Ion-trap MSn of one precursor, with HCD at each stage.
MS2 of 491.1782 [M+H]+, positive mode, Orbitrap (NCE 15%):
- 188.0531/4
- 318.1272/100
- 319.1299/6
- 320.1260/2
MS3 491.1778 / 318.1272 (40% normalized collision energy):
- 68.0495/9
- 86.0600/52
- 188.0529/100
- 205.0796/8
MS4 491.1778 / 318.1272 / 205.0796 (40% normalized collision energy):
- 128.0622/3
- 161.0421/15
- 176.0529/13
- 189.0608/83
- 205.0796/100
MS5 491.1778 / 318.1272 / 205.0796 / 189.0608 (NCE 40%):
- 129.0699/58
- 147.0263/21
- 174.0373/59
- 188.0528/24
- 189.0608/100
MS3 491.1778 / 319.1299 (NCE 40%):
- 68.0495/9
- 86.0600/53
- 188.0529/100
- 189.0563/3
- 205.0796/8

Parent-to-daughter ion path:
C23H31N4O4S2+, minus C7H11NO2S gives C16H20N3O2S+, minus C5H7NO2 gives C11H13N2S+, minus H2N gives C11H11NS+
Chemical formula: C23H30N4O4S2. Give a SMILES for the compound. CC(=O)NC(C(=O)N1CC(O)CC1C(=O)NCc1ccc(-c2scnc2C)cc1)C(C)(C)S.
